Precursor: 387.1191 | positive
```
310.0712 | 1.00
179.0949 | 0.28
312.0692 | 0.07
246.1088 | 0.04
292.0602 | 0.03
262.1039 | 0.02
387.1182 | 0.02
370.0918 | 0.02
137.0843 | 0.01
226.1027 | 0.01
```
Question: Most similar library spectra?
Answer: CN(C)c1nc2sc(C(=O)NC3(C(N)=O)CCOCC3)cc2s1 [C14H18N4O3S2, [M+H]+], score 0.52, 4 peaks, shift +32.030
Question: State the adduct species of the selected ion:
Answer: [M+NH4]+
Question: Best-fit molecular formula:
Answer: C17H17F2NO4S
Question: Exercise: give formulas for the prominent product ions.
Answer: 312.0692 C17H14NO3S+, 310.0712 C15H14F2NO2S+
Question: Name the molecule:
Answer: [3-(2,4-difluoro-5-methylbenzenesulfonamido)-4-methylphenyl]methyl acetate
Question: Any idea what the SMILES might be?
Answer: CC(=O)OCc1ccc(C)c(NS(=O)(=O)c2cc(C)c(F)cc2F)c1
Question: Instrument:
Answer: Bruker timsTOF Pro 2
Question: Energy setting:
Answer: 20 eV
Question: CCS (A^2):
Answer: 184.7
